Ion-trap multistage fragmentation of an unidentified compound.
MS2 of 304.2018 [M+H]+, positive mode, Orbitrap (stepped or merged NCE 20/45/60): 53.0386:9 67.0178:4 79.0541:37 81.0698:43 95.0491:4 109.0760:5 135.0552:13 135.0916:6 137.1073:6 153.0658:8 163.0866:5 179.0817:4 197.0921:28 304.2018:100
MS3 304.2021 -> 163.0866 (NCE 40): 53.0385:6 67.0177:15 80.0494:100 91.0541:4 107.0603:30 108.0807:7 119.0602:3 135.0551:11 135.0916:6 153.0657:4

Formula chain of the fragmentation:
C17H26N3O2+ -(C8H15NO)-> C9H11N2O+
Q: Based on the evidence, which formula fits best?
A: C17H25N3O2
Q: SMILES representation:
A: CCn1nc2c(c1C(=O)NCC=CC1CC1)CC(C)OC2C
